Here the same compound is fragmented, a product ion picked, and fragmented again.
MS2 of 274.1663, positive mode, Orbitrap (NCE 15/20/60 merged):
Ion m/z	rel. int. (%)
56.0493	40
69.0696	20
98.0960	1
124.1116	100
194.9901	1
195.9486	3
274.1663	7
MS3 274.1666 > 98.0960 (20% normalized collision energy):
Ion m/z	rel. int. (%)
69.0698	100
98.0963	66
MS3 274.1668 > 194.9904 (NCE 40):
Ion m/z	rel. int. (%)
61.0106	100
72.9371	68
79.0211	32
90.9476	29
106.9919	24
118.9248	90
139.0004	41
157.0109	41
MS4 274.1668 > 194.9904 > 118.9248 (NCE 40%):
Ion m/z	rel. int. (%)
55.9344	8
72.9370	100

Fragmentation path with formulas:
C14H20N5O+ -(C8H8N4O)-> C6H12N+
Anyone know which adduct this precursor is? [M+H]+. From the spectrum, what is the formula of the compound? C14H19N5O. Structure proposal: Cn1ccc(-c2noc(C3CCN3C3CCCC3)n2)n1.
